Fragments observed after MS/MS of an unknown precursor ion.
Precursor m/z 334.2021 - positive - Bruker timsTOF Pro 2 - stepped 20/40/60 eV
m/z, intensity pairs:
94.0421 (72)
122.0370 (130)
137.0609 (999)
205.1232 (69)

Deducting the [M+H]+ adduct from the precursor gives 334.2021 - 1.0073 = 333.1948 Da.
Of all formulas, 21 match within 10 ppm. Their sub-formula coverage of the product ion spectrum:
C12H27N7O2S +0.4 ppm, 100%
C19H27NO4 +2.4 ppm, 100%
C17H24FN5O -5.0 ppm, 100%
C13H28N5O3P +5.5 ppm, 95%
C12H24FN7O3 +7.1 ppm, 100%
Result: C19H27NO4 (+2.4 ppm, RDBE 7). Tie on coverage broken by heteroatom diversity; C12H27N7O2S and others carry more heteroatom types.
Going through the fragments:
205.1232 C13H17O2+, loss of C6H11NO2
137.0609 C8H9O2+, loss of C11H19NO2
122.0370 C7H6O2+, loss of C12H22NO2
94.0421 C6H6O+, loss of C13H22NO3
The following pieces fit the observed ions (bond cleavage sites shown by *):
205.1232 *Cc1ccc(OC2CCCC2)c(OC)c1
137.0609 *Cc1ccc(O*)c(OC)c1
122.0370 *Oc1ccc(*)cc1OC
The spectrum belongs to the C19H27NO4 compound COc1cc(CNC(=O)C2CCCCO2)ccc1OC1CCCC1.
